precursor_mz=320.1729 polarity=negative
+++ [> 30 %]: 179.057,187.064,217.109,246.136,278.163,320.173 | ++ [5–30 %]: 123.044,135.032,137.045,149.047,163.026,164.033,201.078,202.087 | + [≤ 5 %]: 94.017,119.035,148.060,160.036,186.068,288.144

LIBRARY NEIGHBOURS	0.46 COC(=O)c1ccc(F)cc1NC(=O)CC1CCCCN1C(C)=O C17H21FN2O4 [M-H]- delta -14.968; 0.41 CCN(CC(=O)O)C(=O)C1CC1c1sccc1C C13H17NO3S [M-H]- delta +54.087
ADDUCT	[M-H]-
CANDIDATE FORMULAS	C15H23N5O3 (+0.3 ppm), C14H27NO7 (+4.4 ppm), C14H28ClN3O3 (-5.4 ppm), C13H22F3N5O (+7.9 ppm), C15H28FNO3S (+8.7 ppm); 15 CHNOPSFCl formulas within 10 ppm
FORMULA	C15H23N5O3
GROUPS	amide; methoxy; piperidine; pyrimidine
SMILES	n1cnc(OC)c(NC(=O)C2CCCN(C(C)=O)C2)c1N(C)C
INSTRUMENT	Bruker timsTOF Pro 2
COLLISION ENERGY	20/40/60 eV combined
CCS	199.9
